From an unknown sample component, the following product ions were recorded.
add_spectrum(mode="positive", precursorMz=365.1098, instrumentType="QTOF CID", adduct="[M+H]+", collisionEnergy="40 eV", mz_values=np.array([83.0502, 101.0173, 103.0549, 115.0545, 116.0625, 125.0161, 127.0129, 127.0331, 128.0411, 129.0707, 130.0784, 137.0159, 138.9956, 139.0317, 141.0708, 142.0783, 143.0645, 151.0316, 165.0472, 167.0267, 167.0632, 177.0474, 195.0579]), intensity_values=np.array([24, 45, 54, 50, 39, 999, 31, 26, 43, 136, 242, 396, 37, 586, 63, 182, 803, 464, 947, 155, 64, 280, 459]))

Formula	C18H21ClN2O2S
Groups	amide; benzene ring; thiazole; aryl chloride
Smiles	CC(C)c1cnc(NC(=O)C2(c3ccc(Cl)cc3)CCOCC2)s1
